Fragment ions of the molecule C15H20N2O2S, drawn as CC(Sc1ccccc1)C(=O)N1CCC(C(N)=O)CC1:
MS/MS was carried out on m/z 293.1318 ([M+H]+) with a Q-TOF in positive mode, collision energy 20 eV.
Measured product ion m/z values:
84.0805 3 C5H10N+; 112.0761 56 C6H10NO+; 127.0866 3 C6H11N2O+; 129.1028 100 C6H13N2O+; 137.0426 51 C8H9S+; 139.0389 4; 276.1070 3 C15H18NO2S+; 293.1323 50 C15H21N2O2S+
